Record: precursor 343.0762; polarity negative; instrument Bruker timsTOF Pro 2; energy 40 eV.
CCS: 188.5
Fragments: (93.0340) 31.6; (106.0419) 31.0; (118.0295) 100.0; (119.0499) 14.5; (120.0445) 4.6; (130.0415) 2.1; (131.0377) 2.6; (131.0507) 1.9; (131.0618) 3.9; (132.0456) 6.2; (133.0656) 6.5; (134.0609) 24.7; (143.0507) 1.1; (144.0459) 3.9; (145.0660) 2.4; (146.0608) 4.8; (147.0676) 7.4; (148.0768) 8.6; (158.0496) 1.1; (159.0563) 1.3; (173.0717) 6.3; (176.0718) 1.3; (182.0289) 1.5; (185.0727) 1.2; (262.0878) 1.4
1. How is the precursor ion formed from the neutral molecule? [M-H]-
2. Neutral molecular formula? C17H16N2O4S
3. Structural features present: sulfonamide, benzene ring
4. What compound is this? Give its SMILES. O=S(=O)(Cc1noc2ccccc12)NC1COc2ccccc2C1
